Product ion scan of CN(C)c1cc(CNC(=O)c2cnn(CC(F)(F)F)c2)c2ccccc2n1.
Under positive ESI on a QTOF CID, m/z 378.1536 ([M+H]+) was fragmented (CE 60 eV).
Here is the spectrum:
peaks = [(115.055, 195), (128.055, 98), (129.065, 172), (130.066, 214), (142.066, 197, "C10H8N+"), (143.073, 157), (144.081, 130, "C10H10N+"), (145.078, 72), (155.066, 94), (156.077, 171), (157.084, 288), (169.076, 154, "C11H9N2+"), (170.084, 252), (171.091, 149, "C11H11N2+"), (173.108, 307, "C11H13N2+"), (177.027, 999, "C6H4F3N2O+"), (185.102, 109), (186.109, 371), (200.119, 365, "C12H14N3+"), (201.126, 205)]
Collision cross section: 191.0
